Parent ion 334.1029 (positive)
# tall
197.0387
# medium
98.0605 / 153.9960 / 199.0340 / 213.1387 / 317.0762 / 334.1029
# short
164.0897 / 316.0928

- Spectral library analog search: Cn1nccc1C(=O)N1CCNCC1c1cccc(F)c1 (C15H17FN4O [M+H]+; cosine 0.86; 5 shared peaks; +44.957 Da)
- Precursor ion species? [M+H]+
- What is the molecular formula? C16H16FN3O2S
- What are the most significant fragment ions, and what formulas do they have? 317.0762 C16H14FN2O2S+, 153.9960 C6H4NO2S+, 98.0605 C5H8NO+
- Which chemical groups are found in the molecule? amide, secondary amine, benzene ring, piperazine, thiophene, aryl fluoride
- SMILES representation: NC(=O)c1ccc(C(=O)N2CCNCC2c2cccc(F)c2)s1
- Common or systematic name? 5-[2-(3-fluorophenyl)piperazine-1-carbonyl]thiophene-2-carboxamide
- Which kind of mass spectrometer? Bruker timsTOF Pro 2
- Energy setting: 20 eV
- Collision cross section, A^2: 184.2
